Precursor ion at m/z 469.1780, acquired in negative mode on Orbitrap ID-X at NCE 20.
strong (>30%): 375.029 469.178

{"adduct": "[M+Cl]-", "formula": "C24H31FO6", "rdbe": "9", "class": "Steroids and steroid derivatives / Pregnane steroids", "smiles": "CC(=O)OCC(=O)C1(O)C(C)CC2C3CCC4=CC(=O)C=CC4(C)C3(F)C(O)CC21C", "name": "Dexamethasone acetate"}
